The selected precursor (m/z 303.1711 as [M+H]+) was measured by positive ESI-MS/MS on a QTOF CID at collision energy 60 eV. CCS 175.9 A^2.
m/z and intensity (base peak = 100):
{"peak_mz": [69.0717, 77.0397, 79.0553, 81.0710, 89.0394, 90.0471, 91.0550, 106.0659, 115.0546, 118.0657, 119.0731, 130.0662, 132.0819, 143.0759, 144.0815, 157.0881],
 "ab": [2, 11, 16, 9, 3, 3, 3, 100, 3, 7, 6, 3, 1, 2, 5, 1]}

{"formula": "C17H22N2O3", "fragments": "144.0815 C10H10N+; 119.0731 C8H9N+; 118.0657 C8H8N+; 106.0659 C7H8N+; 91.0550 C7H7+; 81.0710 C6H9+; 79.0553 C6H7+; 77.0397 C6H5+", "smiles": "CC1COCCC1Nc1ccc(CC2CC(=O)NC2=O)cc1"}
